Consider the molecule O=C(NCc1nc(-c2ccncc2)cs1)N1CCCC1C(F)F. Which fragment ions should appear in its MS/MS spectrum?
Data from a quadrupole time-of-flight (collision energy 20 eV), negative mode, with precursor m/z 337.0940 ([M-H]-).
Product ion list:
strong (>30%): 161.0182 [C8H5N2S-] 216.0238 [C10H6N3OS-]
medium (5-30%): 297.0824 [C15H13N4OS-] 317.0884 [C15H14FN4OS-] 337.0948 [C15H15F2N4OS-]
weak (<5%): 134.0067
CCS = 180.8
